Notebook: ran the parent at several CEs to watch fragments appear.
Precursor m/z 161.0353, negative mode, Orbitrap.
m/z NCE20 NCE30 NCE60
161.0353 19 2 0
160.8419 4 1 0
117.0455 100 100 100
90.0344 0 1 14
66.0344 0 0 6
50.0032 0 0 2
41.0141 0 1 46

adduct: [M-H]-
fragments: 117.0455 C7H5N2-
formula: C8H6N2O2
smiles: O=C(O)c1cccc2cn[nH]c12
name: 1H-Indazole-7-carboxylic acid
